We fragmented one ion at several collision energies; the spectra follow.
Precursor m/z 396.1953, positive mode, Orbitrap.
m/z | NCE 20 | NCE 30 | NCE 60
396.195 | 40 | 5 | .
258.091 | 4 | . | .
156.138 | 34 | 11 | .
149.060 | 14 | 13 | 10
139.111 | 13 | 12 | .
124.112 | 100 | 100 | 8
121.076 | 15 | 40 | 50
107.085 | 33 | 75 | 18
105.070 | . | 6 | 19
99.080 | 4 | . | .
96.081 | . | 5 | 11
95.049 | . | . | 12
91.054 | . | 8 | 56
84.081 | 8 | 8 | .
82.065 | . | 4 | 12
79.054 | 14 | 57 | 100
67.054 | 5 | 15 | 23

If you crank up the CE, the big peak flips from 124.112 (C8H14N+) to 79.054 (C6H7+).
1. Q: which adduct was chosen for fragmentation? [M+H]+
2. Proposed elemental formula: C19H29N3O4S
3. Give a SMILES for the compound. C1CCC12C(NC(=O)Nc1ccc(NS(=O)(=O)CC)c(C)c1)C(C)C2OC
